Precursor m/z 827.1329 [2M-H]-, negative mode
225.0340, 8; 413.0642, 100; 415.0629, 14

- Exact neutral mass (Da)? 414.0708
- Chemical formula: C20H18N2O4S2
- Main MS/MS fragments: 225.0340 C9H9N2O3S-
- What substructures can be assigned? amide; aniline nitrogen; sulfonamide; benzene ring; thiophene
- Tentative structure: CS(=O)(=O)Nc1cccc(CNC(=O)c2cc3c(s2)-c2ccccc2OC3)c1
- Instrument: Bruker timsTOF Pro 2
- Which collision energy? stepped 20/40/60 eV
- Collision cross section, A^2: 274.2
